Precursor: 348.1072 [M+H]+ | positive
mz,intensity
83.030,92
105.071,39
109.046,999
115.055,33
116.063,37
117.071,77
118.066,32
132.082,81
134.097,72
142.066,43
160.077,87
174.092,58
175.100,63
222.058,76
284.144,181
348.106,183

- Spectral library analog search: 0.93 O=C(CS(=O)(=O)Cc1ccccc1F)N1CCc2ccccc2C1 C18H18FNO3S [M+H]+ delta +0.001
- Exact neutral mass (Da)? 347.0991
- Candidate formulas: C18H18FNO3S (+2.2 ppm), C10H22FN3O5S2 (+4.1 ppm), C15H20Cl2FN3O (+9.2 ppm); 83 CHNOPSFCl formulas within 10 ppm
- Which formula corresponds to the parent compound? C18H18FNO3S
- Proposed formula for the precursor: C18H19FNO3S+
- Which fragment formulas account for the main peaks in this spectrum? 222.058 C11H12NO2S+; 175.100 C11H13NO+; 174.092 C11H12NO+; 116.063 C9H8+; 109.046 C7H6F+
- What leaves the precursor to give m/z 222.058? C7H7FO
- In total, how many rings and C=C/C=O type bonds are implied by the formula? 10
- Predicted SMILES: O=S(=O)(CC(=O)N1CCc2ccccc2C1)Cc1cccc(F)c1
- What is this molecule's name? 2-[(3-fluorophenyl)methanesulfonyl]-1-(1,2,3,4-tetrahydroisoquinolin-2-yl)ethan-1-one
- Instrument: Bruker timsTOF Pro 2
- Energy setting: 20/40/60 eV combined
- Collision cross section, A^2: 171.3
